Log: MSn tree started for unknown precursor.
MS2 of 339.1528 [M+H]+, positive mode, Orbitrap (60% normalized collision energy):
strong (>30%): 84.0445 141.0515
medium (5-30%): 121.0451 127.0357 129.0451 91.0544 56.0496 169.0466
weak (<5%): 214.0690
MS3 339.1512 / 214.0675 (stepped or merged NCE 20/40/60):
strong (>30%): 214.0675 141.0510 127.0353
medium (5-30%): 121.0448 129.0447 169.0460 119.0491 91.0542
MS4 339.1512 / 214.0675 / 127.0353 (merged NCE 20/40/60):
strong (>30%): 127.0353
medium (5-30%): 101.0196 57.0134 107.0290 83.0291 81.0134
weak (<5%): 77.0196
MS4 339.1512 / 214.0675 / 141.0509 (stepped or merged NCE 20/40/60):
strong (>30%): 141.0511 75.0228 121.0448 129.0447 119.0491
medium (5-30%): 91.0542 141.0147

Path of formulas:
C17H21F2N2O3+, minus C7H11NO gives C10H10F2NO2+, minus C3H5NO2 gives C7H5F2+
C17H21F2N2O3+, minus C7H11NO gives C10H10F2NO2+, minus C2H3NO2 gives C8H7F2+
{"formula": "C17H20F2N2O3", "name": "(2S)-N-[3-(2,6-difluorophenyl)oxetan-3-yl]-5-oxo-1-(propan-2-yl)pyrrolidine-2-carboxamide", "smiles": "CC(C)N1C(=O)CCC1C(=O)NC1(c2c(F)cccc2F)COC1"}
